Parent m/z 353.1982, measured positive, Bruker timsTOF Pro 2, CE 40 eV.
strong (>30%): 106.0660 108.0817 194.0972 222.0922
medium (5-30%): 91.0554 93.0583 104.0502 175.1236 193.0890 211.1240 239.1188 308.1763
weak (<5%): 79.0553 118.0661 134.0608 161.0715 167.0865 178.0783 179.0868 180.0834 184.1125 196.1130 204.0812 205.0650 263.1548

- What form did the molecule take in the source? [M+H]+
- Precursor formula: C20H25N4O2+
- Which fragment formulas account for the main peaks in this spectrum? 308.1763 C19H22N3O+, 222.0922 C15H12NO+, 194.0972 C14H12N+, 108.0817 C7H10N+, 106.0660 C7H8N+
- Which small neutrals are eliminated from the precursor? CH3NO (formamide (or NH3 + CO)) to 308.1763
- Formula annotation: C20H24N4O2
- What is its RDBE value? 11
- What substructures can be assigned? amide; primary amine; tertiary amine; benzene ring; pyrrolidine
- 2D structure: NC(=O)C1CCCN1Cc1cccc(NC(=O)C(N)c2ccccc2)c1
